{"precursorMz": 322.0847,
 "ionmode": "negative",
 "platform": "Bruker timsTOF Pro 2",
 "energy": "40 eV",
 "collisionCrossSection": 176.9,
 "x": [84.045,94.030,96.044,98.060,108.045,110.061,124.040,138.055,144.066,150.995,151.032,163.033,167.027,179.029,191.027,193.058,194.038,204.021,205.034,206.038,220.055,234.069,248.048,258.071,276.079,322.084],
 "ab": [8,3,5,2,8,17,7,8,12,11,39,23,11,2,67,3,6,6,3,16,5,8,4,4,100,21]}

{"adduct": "[M-H]-", "neutral_mass": "323.0924", "precursor_ion": "C16H17ClNO4-", "formula": "C16H18ClNO4", "rdbe": "8", "name": "1-[1-(3-chlorophenyl)cyclopropanecarbonyl]-3-hydroxypiperidine-3-carboxylic acid", "smiles": "O=C(O)C1(O)CCCN(C(=O)C2(c3cccc(Cl)c3)CC2)C1"}
